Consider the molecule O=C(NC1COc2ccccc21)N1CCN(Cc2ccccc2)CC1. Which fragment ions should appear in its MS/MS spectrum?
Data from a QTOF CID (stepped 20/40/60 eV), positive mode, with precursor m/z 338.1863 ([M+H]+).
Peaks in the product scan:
         mass    norm. int.
---------------------------
      85.0763             7
      91.0548            84
     119.0502            14
     177.1395           100
Ion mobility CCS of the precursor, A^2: 245.2
